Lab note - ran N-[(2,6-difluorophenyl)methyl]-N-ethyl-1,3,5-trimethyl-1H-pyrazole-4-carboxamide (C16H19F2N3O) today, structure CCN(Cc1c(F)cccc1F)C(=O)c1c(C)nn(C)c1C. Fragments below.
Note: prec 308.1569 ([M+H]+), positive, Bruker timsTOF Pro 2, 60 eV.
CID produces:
> 30 %: 127.0362 [C7H5F2+]
5–30 %: 137.0719 [C7H9N2O+] 101.0205 107.0300 110.0841 [C6H10N2+]
≤ 5 %: 109.0766 [C6H9N2+] 77.0390 [C6H5+] 122.0483 [C6H6N2O+]
